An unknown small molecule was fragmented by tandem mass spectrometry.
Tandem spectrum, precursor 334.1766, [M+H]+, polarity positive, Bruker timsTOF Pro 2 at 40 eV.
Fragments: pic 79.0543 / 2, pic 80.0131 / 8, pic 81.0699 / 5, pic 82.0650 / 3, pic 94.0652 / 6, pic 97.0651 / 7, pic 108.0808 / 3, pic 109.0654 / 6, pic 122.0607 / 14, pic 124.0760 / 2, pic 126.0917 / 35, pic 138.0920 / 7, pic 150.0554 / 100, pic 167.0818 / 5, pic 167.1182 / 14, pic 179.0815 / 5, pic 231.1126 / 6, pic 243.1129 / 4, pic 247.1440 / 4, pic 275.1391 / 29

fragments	275.1391 C15H19N2O3+, 150.0554 C8H8NO2+, 126.0917 C7H12NO+
formula	C17H23N3O4
smiles	CNC(=O)C12CCOCC1CN(C(=O)c1onc3c1CCCC3)C2
